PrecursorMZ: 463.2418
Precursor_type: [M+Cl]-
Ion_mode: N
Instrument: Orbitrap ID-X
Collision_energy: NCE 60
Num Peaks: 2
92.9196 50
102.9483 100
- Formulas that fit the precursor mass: C23H36N6S (+0.4 ppm), C22H40F4OS (-2.8 ppm), C20H42FO6P (+4.9 ppm); 31 CHNOPSFCl formulas within 5 ppm
- Anyone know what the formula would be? C23H36N6S
- Give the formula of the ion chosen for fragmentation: C23H36ClN6S-
- Ring/double-bond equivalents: 9
